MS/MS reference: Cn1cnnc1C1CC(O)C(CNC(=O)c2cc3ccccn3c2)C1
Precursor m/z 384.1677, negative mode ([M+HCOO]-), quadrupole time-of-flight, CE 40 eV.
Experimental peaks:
strong (>30%): 159.0563 338.1631
medium (5-30%): 110.0730 116.0498 148.0873 320.1527
weak (<5%): 166.0981
Collision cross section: 189.0
